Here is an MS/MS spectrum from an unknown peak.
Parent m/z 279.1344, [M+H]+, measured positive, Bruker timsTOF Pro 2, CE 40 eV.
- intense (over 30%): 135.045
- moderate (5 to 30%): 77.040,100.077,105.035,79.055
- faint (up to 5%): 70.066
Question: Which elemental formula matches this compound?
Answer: C14H18N2O4
Question: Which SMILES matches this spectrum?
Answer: CN1CCOC(C(=O)NCc2cccc3c2OCO3)C1
Question: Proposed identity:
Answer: N-[(1,3-dioxaindan-4-yl)methyl]-4-methylmorpholine-2-carboxamide
